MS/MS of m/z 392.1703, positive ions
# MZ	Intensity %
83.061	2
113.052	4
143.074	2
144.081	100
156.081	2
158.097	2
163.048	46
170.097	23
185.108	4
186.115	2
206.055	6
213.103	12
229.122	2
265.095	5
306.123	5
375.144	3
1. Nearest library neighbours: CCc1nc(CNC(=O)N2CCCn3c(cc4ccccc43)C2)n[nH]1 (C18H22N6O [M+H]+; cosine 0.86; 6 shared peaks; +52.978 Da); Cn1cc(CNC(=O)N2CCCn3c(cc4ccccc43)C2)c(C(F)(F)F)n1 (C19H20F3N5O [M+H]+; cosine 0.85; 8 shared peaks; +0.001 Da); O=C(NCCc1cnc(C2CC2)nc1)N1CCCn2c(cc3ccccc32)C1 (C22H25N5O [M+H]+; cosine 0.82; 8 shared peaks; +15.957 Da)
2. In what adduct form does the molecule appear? [M+H]+
3. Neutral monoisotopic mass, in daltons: 391.1620
4. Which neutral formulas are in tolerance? C21H29NO2S2 (-2.4 ppm), C19H20F3N5O (+2.6 ppm), C13H30FN3O5S2 (+4.9 ppm), C15H26ClF4N3O2 (-5.0 ppm), C16H29N3O4S2 (+7.9 ppm); 98 CHNOPSFCl formulas within 10 ppm
5. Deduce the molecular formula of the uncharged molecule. C19H20F3N5O
6. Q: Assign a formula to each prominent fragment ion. 375.144 C19H18F3N4O+, 213.103 C13H13N2O+, 206.055 C7H7F3N3O+, 163.048 C6H6F3N2+
7. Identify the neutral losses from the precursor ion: H3N (ammonia) to 375.144
8. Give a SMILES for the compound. Cn1cc(C(NC(=O)N2CCCn3c(cc4ccccc43)C2)C(F)(F)F)cn1
9. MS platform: Bruker timsTOF Pro 2
10. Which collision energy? 40 eV
11. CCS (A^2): 177.1
